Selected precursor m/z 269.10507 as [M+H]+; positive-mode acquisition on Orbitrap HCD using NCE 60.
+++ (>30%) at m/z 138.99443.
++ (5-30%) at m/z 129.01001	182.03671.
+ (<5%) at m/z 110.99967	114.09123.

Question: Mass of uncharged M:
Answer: 268.0979
Question: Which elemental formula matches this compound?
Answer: C13H17ClN2O2
Question: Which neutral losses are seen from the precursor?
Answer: C4H9NO (morpholine) to 182.03671
Question: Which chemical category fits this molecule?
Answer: Benzene and substituted derivatives / Benzoic acids and derivatives
Question: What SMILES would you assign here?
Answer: C(=O)(NCCN1CCOCC1)c1ccc(Cl)cc1
Question: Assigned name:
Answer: moclobemide
